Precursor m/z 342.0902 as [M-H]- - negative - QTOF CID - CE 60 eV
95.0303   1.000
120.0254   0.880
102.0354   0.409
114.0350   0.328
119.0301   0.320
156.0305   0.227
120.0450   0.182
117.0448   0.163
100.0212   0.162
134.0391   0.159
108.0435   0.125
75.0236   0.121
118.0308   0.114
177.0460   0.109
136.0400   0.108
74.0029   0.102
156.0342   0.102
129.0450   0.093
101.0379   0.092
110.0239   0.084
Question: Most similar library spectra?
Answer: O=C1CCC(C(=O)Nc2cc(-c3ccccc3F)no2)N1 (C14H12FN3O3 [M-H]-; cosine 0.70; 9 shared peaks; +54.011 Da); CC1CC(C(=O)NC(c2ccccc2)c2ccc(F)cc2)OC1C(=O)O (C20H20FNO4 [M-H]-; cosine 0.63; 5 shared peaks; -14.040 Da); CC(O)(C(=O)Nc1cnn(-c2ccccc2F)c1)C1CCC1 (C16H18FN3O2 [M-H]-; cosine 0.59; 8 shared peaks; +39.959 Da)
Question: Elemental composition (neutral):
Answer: C17H14FN3O4
Question: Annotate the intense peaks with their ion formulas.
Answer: 120.0450 C7H6NO-, 114.0350 C8H4N-, 95.0303 C6H4F-
Question: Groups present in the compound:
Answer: amide; benzene ring; furan; aryl fluoride
Question: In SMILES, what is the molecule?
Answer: o1nc(-c2ccccc2F)cc1NC(=O)C(C)NC(=O)c1ccoc1
